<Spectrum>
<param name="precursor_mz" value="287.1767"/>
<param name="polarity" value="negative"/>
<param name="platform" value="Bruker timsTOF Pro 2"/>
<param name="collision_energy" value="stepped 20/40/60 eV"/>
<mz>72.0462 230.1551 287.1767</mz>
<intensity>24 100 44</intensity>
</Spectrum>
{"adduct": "[M-H]-", "neutral_mass": "288.1838", "formula": "C17H24N2O2", "fragments": "230.1551 C15H20NO-, 72.0462 C3H6NO-", "smiles": "CC1(C)CCc2ccccc2C(NC(=O)CC(=O)NC)C1"}
